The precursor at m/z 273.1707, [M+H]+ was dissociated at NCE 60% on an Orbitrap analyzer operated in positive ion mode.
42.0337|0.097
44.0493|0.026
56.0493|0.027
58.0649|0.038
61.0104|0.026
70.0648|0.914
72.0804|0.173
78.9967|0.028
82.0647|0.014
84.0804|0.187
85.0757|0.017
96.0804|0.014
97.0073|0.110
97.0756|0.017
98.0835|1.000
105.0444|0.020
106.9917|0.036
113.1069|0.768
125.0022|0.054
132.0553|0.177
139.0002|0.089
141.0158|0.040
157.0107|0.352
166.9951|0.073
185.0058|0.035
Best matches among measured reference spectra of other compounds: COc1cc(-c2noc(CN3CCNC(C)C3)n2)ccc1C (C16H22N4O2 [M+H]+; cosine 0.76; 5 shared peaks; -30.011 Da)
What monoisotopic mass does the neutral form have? 272.1637
Molecular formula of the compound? C15H20N4O
Calculated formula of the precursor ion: C15H21N4O+
What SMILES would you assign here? CC1CN(Cc2nc(Cc3ccccc3)no2)CCN1
